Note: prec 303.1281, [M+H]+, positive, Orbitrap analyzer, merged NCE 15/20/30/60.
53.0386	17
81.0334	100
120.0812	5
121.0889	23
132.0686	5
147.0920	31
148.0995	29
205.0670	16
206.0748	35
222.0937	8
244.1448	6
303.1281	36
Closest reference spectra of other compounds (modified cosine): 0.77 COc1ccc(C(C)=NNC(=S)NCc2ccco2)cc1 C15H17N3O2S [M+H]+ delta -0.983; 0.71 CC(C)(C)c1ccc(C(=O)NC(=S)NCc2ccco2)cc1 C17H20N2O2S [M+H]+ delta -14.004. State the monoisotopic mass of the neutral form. 302.1201. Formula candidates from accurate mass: C12H25ClFO3P (-1.9 ppm), C15H18N4OS (+2.3 ppm), C10H13F3N8 (-2.3 ppm), C13H25Cl2FO2 (-2.4 ppm), C11H23FO6S (+2.9 ppm); 19 CHNOPSFCl formulas within 5 ppm. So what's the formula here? C15H18N4OS. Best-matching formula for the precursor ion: C15H19N4OS+. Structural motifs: aniline nitrogen, benzene ring, furan. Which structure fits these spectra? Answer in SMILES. CN(C)c1ccc(C=NNC(=S)NCc2ccco2)cc1.
